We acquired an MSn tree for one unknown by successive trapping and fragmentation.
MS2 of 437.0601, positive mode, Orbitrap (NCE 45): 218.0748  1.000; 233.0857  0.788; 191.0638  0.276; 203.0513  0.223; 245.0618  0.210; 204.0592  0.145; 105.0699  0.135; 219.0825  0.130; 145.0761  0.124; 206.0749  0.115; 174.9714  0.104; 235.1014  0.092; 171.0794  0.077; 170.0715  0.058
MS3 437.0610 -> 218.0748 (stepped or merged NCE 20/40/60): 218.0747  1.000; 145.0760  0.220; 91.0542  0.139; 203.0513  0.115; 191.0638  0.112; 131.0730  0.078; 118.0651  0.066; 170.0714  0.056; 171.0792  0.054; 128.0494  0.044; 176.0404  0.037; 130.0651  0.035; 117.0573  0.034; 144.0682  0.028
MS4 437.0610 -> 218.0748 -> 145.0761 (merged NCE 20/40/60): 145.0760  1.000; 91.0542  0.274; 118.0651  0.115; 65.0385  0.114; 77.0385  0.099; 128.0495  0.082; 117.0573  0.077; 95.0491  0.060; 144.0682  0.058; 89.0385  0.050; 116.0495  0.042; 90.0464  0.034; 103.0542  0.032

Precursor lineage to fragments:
C19H19Cl2N4O2S+ -(C8H7Cl2NO2)-> C11H12N3S+
Which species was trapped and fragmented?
[M+H]+
What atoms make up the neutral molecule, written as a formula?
C19H18Cl2N4O2S
Candidate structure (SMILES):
CSc1nnc(CNC(=O)COc2ccc(Cl)cc2Cl)n1-c1cccc(C)c1
